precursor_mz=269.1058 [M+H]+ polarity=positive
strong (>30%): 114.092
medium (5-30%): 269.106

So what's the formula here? C13H17ClN2O2. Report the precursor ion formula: C13H18ClN2O2+. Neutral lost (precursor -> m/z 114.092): C7H6ClNO. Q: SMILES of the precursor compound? C1COCCN1C(C)C(=O)Nc1cccc(Cl)c1. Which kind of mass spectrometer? Bruker timsTOF Pro 2. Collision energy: 20 eV. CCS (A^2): 164.4.
